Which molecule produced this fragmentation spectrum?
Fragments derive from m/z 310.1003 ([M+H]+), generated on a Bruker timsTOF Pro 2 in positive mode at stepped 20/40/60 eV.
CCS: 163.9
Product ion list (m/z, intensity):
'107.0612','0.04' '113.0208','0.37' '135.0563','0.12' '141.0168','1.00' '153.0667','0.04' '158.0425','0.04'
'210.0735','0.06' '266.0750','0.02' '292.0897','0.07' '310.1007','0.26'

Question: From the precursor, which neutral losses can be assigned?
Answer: H2O (water) to 292.0897
Question: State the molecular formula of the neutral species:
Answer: C14H13F2N3O3
Question: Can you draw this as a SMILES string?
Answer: O=C(NC1COCC1Oc1cn[nH]c1)c1ccc(F)c(F)c1
